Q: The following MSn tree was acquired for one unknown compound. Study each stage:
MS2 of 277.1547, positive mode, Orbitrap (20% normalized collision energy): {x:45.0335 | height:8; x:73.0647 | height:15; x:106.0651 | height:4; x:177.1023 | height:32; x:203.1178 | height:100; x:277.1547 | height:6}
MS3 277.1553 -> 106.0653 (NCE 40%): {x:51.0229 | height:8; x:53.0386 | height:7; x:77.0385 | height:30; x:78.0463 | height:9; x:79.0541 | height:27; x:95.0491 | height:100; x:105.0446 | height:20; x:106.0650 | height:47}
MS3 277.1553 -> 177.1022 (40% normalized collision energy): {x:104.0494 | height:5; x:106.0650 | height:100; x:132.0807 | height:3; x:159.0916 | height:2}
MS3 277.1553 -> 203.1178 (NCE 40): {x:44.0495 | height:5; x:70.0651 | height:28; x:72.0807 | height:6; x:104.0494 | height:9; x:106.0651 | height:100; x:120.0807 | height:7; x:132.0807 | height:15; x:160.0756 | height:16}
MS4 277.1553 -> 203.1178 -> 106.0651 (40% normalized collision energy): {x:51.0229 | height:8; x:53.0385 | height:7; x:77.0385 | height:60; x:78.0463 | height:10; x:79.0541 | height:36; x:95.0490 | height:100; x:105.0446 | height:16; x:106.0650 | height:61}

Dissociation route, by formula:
C15H21N2O3+ -(C8H13NO3)-> C7H8N+
C15H21N2O3+ -(C5H8O2)-> C10H13N2O+
C15H21N2O3+ -(C3H6O2)-> C12H15N2O+ -(C5H7NO)-> C7H8N+
Question: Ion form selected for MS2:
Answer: [M+H]+
Question: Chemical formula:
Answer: C15H20N2O3
Question: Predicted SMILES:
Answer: C(C)OC(C)C(=O)NC1CCN(c2ccccc2)C1=O
